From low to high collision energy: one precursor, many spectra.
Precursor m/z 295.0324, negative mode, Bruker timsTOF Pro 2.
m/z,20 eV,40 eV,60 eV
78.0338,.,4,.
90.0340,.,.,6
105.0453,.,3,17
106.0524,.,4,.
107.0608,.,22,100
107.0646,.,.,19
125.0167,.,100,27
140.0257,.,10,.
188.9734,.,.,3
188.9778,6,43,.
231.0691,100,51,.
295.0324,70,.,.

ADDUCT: [M-H]-
FRAGMENTS: 188.9778 C7H6ClO2S-; 125.0167 C7H6Cl-; 107.0608 C6H7N2-; 105.0453 C6H5N2-
FORMULA: C13H13ClN2O2S
SMILES: Cc1cc(S(=O)(=O)Nc2ncccc2C)ccc1Cl
